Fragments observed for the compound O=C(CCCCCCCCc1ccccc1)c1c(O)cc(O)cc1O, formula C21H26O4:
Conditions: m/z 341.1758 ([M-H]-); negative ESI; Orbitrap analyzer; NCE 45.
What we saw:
81.034;40 "C5H5O-"
122.037;9 "C7H6O2-"
125.024;19 "C6H5O3-"
151.003;6 "C7H3O4-"
255.174;12
257.153;21
297.184;100 "C20H25O2-"
341.174;19 "C21H25O4-"
